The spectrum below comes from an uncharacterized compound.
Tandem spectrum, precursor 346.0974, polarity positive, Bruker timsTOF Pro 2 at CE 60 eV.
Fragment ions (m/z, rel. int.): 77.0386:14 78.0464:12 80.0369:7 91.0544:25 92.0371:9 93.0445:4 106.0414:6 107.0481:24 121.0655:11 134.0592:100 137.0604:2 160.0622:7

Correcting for [M+H]+, the parent compound comes out at 346.0974 - 1.0073 = 345.0901 Da.
Formula: C15H15N5O3S, +1.6 ppm, RDBE 11 (one of 87 candidates at 10 ppm).
Which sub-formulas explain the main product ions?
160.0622 C7H6N5+, loss of C8H10O3S
121.0655 C8H9O+, loss of C7H7N5O2S
107.0481 C7H7O+, loss of C8H9N5O2S
93.0445 C5H5N2+, loss of C10H11N3O3S
92.0371 C5H4N2+, loss of C10H12N3O3S
91.0544 C7H7+, loss of C8H9N5O3S
78.0464 C6H6+, loss of C9H10N5O3S
77.0386 C6H5+, loss of C9H11N5O3S; phenyl
Substructures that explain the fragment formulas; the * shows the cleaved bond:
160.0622 *Nc1cccnc1-n1cncn1
121.0655 *c1ccc(OC)cc1C
93.0445 *Nc1cccnc1*
92.0371 *Nc1cccnc1*
The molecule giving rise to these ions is COc1ccc(S(=O)(=O)Nc2cccnc2-n2cncn2)c(C)c1 (C15H15N5O3S).
